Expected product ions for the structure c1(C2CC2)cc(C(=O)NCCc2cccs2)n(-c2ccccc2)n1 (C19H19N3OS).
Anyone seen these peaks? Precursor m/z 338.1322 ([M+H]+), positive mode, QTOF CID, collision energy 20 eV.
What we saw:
111.027: 7 [C6H7S+] | 211.087: 100 [C13H11N2O+] | 228.114: 17 [C13H14N3O+] | 240.114: 5 [C14H14N3O+] | 338.133: 29 [C19H20N3OS+]
Ion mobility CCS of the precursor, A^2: 184.2
